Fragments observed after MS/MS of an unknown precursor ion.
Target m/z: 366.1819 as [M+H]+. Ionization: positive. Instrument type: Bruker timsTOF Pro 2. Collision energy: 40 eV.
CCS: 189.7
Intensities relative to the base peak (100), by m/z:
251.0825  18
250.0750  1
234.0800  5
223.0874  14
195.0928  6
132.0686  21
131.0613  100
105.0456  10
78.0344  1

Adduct [M+H]+ -> M = 366.1819 - 1.0073 = 365.1746 Da
We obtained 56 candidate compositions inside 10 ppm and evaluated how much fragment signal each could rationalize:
C21H23N3O3 +1.9 ppm, 100%
C19H20FN7 -4.9 ppm, 89%
C14H20FN9O2 +6.1 ppm, 92%
We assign C21H23N3O3, which fits the MS/MS peaks best (+1.9 ppm; RDBE = 12).
Annotated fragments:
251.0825 C15H11N2O2+, loss of C6H13NO
234.0800 C15H10N2O+, loss of C6H14NO2
223.0874 C14H11N2O+, loss of C7H13NO2
195.0928 C13H11N2+, loss of C8H13NO3
132.0686 C8H8N2+, loss of C13H16NO3
131.0613 C8H7N2+, loss of C13H17NO3
Which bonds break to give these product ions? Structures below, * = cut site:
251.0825 *C(=O)c1cccc(OCc2cn3ccccc3n2)c1
223.0874 *c1cccc(OCc2cn3ccccc3n2)c1
132.0686 *Cc1cn2ccccc2n1
131.0613 *Cc1cn2ccccc2n1
Result: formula C21H23N3O3, SMILES c12ccccn1cc(COc1cccc(C(=O)N3CC(C)C(CO)C3)c1)n2
A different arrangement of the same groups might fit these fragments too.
